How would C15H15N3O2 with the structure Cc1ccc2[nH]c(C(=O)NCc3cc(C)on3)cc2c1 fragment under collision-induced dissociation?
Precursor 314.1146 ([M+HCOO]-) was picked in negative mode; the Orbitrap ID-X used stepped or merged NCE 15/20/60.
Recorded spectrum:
+++ (> 30 %): [82.0293, 268.1090]
++ (5–30 %): [44.9977]
+ (≤ 5 %): [40.0188, 41.0028]
